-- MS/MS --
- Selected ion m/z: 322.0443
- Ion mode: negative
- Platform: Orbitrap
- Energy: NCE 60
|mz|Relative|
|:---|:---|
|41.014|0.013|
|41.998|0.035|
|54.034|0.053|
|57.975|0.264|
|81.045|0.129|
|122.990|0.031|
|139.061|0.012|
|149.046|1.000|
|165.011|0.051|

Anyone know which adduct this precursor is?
[M-H]-
Anyone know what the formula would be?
C12H13N5O2S2
Proposed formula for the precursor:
C12H12N5O2S2-
For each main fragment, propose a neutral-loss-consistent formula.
165.011 C5H3N5S-; 41.998 CNO-
Key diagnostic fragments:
41.998 = cyanate
Structure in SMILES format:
s1cccc1CC(=O)NNC(=S)NC(=O)c1ccnn1C
What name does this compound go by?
1-methyl-N-{[2-(2-thienylacetyl)hydrazino]carbothioyl}-1H-pyrazole-5-carboxamide
